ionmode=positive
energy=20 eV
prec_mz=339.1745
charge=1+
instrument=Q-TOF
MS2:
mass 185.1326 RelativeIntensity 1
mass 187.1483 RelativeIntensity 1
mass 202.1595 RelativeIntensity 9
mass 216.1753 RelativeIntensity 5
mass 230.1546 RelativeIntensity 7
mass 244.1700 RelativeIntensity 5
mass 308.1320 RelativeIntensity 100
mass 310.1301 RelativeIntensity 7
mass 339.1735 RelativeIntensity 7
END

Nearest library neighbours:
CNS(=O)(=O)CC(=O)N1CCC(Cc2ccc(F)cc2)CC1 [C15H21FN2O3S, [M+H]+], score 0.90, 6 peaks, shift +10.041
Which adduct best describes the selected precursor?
[M+H]+
Formula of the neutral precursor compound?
C17H26N2O3S
Any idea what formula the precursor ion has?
C17H27N2O3S+
Can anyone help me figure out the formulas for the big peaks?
308.1320 C16H22NO3S+, 230.1546 C15H20NO+, 202.1595 C14H20N+
Output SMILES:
CNS(=O)(=O)CC(=O)N1CCC(CCc2ccc(C)cc2)CC1
